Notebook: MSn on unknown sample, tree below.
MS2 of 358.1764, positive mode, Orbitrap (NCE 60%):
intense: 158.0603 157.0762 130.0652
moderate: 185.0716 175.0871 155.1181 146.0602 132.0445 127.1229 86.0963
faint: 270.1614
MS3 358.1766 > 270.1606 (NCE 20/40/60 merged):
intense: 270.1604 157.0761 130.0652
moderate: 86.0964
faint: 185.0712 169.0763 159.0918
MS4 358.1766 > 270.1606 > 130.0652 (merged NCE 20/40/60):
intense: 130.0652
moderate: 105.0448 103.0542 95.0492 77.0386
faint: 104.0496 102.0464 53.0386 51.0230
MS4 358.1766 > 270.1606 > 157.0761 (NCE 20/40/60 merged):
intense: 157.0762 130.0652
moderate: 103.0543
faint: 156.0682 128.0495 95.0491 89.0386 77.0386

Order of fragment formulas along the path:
C19H24N3O4+ -(C3H4O3)-> C16H20N3O+ -(C7H12N2O)-> C9H8N+
C19H24N3O4+ -(C3H4O3)-> C16H20N3O+ -(C6H11NO)-> C10H9N2+
Which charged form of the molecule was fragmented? [M+H]+. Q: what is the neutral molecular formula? C19H23N3O4. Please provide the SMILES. CC(=O)N1c2ccccc2C2(O)CC3C(=O)NC(CC(C)C)C(=O)N3C12. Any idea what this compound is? Protubonine A.
